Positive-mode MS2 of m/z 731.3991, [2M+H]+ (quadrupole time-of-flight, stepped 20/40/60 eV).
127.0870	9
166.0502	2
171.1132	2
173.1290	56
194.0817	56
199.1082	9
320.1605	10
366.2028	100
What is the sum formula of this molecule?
C18H27N3O5
Peak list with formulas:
366.2028 C18H28N3O5+; 320.1605 C16H22N3O4+; 199.1082 C9H15N2O3+; 194.0817 C10H12NO3+; 173.1290 C8H17N2O2+; 127.0870 C6H11N2O+
Annotation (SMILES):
CCOC(=O)c1c(C)[nH]c(C(=O)N2CCCN(C(=O)OCC)CC2)c1C
Best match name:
ethyl 4-[4-(ethoxycarbonyl)-3,5-dimethyl-1H-pyrrole-2-carbonyl]-1,4-diazepane-1-carboxylate
